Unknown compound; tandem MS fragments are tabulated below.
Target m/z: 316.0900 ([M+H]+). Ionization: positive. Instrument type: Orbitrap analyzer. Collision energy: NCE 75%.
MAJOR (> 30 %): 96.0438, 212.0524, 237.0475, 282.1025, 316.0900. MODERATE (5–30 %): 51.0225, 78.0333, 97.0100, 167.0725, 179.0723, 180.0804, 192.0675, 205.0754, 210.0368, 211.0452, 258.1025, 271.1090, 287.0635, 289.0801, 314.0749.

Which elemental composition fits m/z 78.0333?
C5H4N+
Which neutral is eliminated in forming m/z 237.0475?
C5H5N
Chemical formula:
C19H13N3S
Write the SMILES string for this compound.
c1ccc(-c2cc(-c3cccs3)cc(-c3ccccn3)n2)nc1
